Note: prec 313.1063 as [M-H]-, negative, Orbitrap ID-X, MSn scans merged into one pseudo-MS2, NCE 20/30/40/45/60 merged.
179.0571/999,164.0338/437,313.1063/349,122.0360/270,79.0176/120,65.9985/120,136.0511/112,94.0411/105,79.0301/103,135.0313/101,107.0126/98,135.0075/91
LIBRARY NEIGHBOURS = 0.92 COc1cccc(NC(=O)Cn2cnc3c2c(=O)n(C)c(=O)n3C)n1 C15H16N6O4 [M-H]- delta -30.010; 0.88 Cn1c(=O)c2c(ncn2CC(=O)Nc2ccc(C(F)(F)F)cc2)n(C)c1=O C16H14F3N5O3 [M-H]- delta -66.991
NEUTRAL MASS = 314.1127
CANDIDATE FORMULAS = C13H18F4O4 (-1.7 ppm), C16H17F3O3 (+1.9 ppm), C22H18S (+2.1 ppm), C14H14N6O3 (+2.7 ppm), C10H22N2O7S (-3.8 ppm); 24 CHNOPSFCl formulas within 5 ppm
FORMULA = C14H14N6O3
SMILES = O=C(Cn1cnc2c1c(=O)n(C)c(=O)n2C)Nc1ccncc1
